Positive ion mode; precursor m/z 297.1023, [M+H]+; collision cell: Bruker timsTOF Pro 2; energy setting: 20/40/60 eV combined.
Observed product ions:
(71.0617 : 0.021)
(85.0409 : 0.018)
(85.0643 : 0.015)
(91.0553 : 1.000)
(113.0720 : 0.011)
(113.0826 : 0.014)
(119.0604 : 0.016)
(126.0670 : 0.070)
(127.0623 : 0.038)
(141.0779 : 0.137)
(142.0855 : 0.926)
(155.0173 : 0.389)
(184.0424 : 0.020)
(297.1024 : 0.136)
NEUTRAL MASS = 296.0943
PRECURSOR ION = C12H17N4O3S+
FRAGMENTS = 155.0173 C7H7O2S+; 141.0779 C5H9N4O+; 127.0623 C4H7N4O+; 126.0670 C5H8N3O+; 91.0553 C7H7+
FORMULA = C12H16N4O3S
SMILES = Cc1ccc(S(=O)(=O)NCc2nc(N(C)C)no2)cc1
NAME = N-{[3-(dimethylamino)-1,2,4-oxadiazol-5-yl]methyl}-4-methylbenzene-1-sulfonamide
